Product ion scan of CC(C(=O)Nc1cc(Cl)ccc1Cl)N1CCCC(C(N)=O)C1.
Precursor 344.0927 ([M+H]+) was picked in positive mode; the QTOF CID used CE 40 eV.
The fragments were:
84.0808 = 2% C5H10N+; 94.0652 = 3% C6H8N+; 110.0969 = 34% C7H12N+; 112.0761 = 8% C6H10NO+; 138.0920 = 37% C8H12NO+; 155.1188 = 100% C8H15N2O+; 194.1295 = 5%
Ion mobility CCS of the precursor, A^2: 181.6
